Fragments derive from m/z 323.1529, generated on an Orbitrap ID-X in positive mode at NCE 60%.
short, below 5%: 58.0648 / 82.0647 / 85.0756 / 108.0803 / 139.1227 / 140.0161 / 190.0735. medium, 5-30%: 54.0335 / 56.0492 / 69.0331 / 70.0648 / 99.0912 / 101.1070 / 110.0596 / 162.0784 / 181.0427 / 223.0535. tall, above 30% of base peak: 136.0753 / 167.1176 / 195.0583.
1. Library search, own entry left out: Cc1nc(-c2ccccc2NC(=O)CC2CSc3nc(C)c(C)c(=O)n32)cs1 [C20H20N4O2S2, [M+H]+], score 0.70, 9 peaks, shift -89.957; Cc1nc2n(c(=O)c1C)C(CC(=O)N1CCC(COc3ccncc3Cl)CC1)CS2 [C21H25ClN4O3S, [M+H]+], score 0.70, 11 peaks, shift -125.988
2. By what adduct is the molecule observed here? [M+H]+
3. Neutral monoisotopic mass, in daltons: 322.1463
4. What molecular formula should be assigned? C15H22N4O2S
5. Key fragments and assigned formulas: 223.0535 C10H11N2O2S+; 195.0583 C9H11N2OS+; 167.1176 C9H15N2O+; 136.0753 C8H10NO+; 99.0912 C5H11N2+
6. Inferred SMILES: Cc1nc2n(c(=O)c1C)C(CC(=O)N1CCN(C)CC1)CS2
